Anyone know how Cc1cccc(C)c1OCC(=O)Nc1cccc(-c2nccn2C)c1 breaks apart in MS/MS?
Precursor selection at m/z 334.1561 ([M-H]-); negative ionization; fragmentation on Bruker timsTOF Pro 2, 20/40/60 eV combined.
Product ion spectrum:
+++ [> 30 %] at m/z 121.067 [C8H9O-] 276.151 [C18H18N3-].
++ [5–30 %] at m/z 173.072 334.156 [C20H20N3O2-].
+ [≤ 5 %] at m/z 212.083 [C12H10N3O-] 260.122 [C17H14N3-].
